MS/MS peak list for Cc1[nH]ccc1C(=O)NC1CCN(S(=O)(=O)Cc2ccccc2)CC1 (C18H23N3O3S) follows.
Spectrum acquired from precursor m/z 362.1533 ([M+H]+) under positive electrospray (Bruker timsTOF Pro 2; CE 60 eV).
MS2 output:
- 108.0449;100 C6H6NO+
- 91.0549;31 C7H7+
- 80.0500;7 C5H6N+
